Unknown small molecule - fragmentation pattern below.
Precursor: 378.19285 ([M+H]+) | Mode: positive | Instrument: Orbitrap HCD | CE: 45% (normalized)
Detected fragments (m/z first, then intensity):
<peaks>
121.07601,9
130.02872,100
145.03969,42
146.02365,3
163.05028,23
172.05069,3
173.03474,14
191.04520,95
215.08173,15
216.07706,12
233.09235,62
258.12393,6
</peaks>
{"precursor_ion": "C21H24N5O2+", "fragments": "258.12393 C14H16N3O2+; 216.07706 C11H10N3O2+; 215.08173 C12H11N2O2+; 173.03474 C9H5N2O2+; 172.05069 C9H6N3O+; 145.03969 C8H5N2O+; 130.02872 C8H4NO+; 121.07601 C7H9N2+", "formula": "C21H23N5O2", "smiles": "CC(C)n1nc(C(=O)N2CCN(c3ccccn3)CC2)c2ccccc2c1=O"}
